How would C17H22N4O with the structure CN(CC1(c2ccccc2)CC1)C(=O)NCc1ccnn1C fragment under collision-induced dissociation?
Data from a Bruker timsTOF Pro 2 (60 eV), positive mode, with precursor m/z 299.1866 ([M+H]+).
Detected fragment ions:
#m/z,intensità,assegnazione
77.039,6.5,C6H5+
83.060,5.0,C4H7N2+
91.055,33.2,C7H7+
95.061,100.0,C5H7N2+
103.055,19.6,C8H7+
115.055,5.4,C9H7+
116.063,8.0,C9H8+
129.070,3.2,C10H9+
131.086,3.2,C10H11+
132.082,5.1,C9H10N+
133.089,3.1,C9H11N+
138.067,20.3,C6H8N3O+
158.061,2.7,C10H8NO+
